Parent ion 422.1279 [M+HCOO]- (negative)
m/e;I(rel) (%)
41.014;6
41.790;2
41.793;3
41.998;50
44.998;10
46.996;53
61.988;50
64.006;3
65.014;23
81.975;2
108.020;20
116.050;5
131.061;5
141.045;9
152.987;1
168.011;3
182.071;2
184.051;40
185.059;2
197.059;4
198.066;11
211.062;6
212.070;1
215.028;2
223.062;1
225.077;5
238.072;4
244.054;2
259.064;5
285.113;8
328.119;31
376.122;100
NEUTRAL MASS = 377.1310
FORMULA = C20H19N5OS
NEUTRAL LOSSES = CH2O2 (formic acid from the adduct) to 376.122
SMILES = n1(Cc2ccccc2)nc(SC)c(-c2nc(-c3cccc(C)c3)no2)c1N
INSTRUMENT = Orbitrap ID-X, MSn scans merged into one pseudo-MS2
COLLISION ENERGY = NCE 15/20/40/60 merged
